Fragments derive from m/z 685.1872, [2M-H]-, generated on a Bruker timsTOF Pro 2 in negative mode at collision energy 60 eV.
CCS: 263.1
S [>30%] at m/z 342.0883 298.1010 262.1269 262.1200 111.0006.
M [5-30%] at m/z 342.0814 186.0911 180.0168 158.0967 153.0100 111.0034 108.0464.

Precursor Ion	C38H35Cl2N2O6-
Fragments	298.1010 C18H17ClNO-, 186.0911 C12H12NO-, 111.0006 C6H4Cl-
Formula	C19H18ClNO3
Rdbe	11
Groups	carboxylic acid, amide, benzene ring, piperidine, aryl chloride
Smiles	O=C(O)c1ccccc1C1CCN(C(=O)c2ccc(Cl)cc2)CC1
